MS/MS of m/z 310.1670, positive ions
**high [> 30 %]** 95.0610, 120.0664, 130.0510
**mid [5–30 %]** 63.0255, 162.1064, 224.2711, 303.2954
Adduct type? [M+H]+. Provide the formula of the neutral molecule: C17H19N5O. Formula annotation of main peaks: 130.0510 C8H6N2+; 120.0664 C7H8N2+; 95.0610 C5H7N2+. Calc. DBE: 11. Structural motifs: pyridine, morpholine, pyrazole. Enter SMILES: Cc1cnn(CC2CN(c3ccnc4ccncc34)CCO2)c1. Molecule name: 4-{2-[(4-methyl-1H-pyrazol-1-yl)methyl]morpholin-4-yl}-1,6-naphthyridine. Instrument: Bruker timsTOF Pro 2. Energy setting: 60 eV. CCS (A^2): 172.4.
